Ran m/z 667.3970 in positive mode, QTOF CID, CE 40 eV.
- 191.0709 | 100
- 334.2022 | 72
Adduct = [2M+H]+
Formula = C19H27NO4
Fragments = 334.2022 C19H28NO4+; 191.0709 C11H11O3+
Name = 1-[3-methoxy-4-(prop-2-en-1-yloxy)benzoyl]-4-(methoxymethyl)azepane
Smiles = C=CCOc1ccc(C(=O)N2CCCC(COC)CC2)cc1OC
